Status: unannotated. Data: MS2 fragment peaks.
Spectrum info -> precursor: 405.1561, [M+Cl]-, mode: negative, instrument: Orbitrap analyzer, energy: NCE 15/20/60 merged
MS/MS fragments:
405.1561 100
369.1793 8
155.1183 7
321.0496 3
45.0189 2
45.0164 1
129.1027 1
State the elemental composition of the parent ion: C19H25ClF3N2O2-. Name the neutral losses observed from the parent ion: ClH (hydrogen chloride) to 369.1793. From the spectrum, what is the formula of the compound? C19H25F3N2O2. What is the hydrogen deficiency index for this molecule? 7. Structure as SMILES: CCC(C)C(NC(C)=O)C(=O)NC1CC(c2ccc(C(F)(F)F)cc2)C1.
